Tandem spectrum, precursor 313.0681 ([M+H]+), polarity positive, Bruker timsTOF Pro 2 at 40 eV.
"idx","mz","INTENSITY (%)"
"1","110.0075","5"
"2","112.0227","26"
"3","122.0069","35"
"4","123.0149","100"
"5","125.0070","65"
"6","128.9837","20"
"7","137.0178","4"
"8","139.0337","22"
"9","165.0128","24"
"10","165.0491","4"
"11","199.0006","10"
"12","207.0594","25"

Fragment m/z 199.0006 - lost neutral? C6H10O2. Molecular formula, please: C13H16N2O3S2. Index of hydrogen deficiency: 7. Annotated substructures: ester; thioether; thiophene. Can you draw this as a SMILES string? CCOC(=O)C(CC)Sc1nnc(-c2sccc2C)o1.
